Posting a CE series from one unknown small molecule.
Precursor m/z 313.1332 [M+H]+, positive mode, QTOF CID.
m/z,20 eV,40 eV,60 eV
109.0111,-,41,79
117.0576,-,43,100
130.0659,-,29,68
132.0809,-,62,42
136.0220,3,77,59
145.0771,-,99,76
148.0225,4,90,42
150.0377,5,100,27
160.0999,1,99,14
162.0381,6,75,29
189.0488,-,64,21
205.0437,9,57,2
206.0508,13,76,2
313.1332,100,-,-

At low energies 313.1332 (C13H21N4O3S+) dominates the spectrum; 117.0576 (C8H7N+) does so at high energies.
What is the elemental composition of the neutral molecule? C13H20N4O3S. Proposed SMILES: CNS(=O)(=O)c1ccccc1N1CCN(CC(N)=O)CC1.
